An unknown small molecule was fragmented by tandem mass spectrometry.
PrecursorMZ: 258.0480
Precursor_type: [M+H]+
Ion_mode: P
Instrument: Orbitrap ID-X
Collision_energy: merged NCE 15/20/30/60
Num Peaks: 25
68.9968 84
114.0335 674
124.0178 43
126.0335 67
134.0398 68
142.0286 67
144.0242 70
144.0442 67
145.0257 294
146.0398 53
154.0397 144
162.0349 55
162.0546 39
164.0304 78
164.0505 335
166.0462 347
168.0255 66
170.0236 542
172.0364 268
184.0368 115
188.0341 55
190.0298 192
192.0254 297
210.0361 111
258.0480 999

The [M+H]+ assignment implies a neutral mass of 258.0480 - 1.0073 = 257.0407 Da.
Got 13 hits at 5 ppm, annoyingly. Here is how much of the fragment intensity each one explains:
C10H6F3N3O2 -1.9 ppm, 80%
C13H5F2N3O +2.5 ppm, 51%
C11H10F2NO2P -3.9 ppm, 65%
Note: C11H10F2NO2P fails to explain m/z 145.0257, but C10H6F3N3O2 accounts for it as C7H4F3+.
The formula C10H6F3N3O2 best accounts for the observed fragments, at -1.9 ppm and RDBE 8.
Observed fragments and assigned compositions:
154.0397 C9H4N3+, loss of CH3F3O2
145.0257 C7H4F3+, loss of C3H3N3O2
Substructures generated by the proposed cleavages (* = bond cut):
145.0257 *c1ccccc1C(F)(F)F
We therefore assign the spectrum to O=C(O)c1cn(-c2ccccc2C(F)(F)F)nn1, a compound of formula C10H6F3N3O2.
A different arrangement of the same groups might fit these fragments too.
